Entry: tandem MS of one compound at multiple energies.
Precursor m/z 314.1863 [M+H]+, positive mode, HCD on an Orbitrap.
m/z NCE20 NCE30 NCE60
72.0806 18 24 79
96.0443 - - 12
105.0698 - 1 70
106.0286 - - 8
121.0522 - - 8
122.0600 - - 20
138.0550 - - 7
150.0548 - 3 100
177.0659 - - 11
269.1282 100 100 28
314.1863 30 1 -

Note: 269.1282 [C16H17N2O2+] is the top peak at low CE, replaced by 150.0548 [C8H8NO2+] once the energy is high.
Elemental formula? C18H23N3O2. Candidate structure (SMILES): N(Cc1cccc(C)c1)C(=O)c1ccc(=O)n(CCN(C)C)c1. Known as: 1-[2-(DIMETHYLAMINO)ETHYL]-N-[(3-METHYLPHENYL)METHYL]-6-OXO-1,6-DIHYDROPYRIDINE-3-CARBOXAMIDE.
